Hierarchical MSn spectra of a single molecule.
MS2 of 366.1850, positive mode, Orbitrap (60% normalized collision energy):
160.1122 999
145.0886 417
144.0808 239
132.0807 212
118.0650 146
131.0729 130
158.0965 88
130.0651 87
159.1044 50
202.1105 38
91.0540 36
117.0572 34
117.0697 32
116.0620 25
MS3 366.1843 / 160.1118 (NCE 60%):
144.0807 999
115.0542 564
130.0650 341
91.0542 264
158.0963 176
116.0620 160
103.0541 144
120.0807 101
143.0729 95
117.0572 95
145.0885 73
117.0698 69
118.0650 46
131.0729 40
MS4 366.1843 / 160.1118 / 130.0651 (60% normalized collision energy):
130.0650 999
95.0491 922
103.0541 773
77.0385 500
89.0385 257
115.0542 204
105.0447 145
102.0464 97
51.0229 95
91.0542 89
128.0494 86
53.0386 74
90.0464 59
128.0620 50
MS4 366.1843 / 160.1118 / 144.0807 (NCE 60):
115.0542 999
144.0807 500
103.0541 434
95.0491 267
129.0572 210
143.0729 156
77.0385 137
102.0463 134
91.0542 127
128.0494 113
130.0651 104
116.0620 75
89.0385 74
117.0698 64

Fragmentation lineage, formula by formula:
C18H28N3O3S+, minus C7H14N2O3S gives C11H14N+, minus C2H6 gives C9H8N+
C18H28N3O3S+, minus C7H14N2O3S gives C11H14N+, minus CH4 gives C10H10N+
{"adduct": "[M+H]+", "formula": "C18H27N3O3S", "smiles": "CN(C)c1ccc(C2(C(=O)NCCN3CCS(=O)(=O)CC3)CC2)cc1"}
